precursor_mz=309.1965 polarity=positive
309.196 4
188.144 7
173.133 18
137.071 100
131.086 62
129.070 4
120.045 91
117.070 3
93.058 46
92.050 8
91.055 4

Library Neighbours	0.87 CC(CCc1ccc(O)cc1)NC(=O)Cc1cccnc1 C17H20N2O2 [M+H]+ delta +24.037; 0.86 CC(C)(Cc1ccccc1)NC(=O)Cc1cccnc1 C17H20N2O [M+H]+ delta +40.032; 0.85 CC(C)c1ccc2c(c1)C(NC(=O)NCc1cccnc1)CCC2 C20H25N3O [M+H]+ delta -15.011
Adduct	[M+H]+
Candidate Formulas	C20H24N2O (+1.2 ppm), C18H29O2P (-4.2 ppm), C14H29ClN2O3 (+8.3 ppm), C16H30ClFO2 (-8.5 ppm); 17 CHNOPSFCl formulas within 10 ppm
Formula	C20H24N2O
Precursor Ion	C20H25N2O+
Fragments	188.144 C13H18N+; 173.133 C13H17+; 137.071 C7H9N2O+; 131.086 C10H11+; 120.045 C7H6NO+; 93.058 C6H7N+; 92.050 C6H6N+; 91.055 C7H7+
Diagnostic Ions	91.055 = benzyl/tropylium
Smiles	CC(C)c1ccc2c(c1)C(NC(=O)Cc1cccnc1)CCC2
Name	N-[(1R)-7-(propan-2-yl)-1,2,3,4-tetrahydronaphthalen-1-yl]-2-(pyridin-3-yl)acetamide
Instrument	Bruker timsTOF Pro 2
Collision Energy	40 eV
Ccs	189.0
